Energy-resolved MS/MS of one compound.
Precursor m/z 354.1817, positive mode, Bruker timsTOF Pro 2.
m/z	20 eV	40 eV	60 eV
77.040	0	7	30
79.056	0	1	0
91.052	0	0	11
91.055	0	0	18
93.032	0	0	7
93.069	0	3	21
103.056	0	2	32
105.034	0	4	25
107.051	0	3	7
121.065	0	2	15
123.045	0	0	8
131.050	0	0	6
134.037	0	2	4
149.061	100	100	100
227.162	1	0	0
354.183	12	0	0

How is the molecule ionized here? [M+H]+
Assigned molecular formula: C20H23N3O3
Connectivity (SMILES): CN1C(=O)CC(CNCc2cccc3c2OCCO3)C1c1cccnc1
What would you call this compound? (4S,5R)-4-({[(2,3-dihydro-1,4-benzodioxin-5-yl)methyl]amino}methyl)-1-methyl-5-(pyridin-3-yl)pyrrolidin-2-one
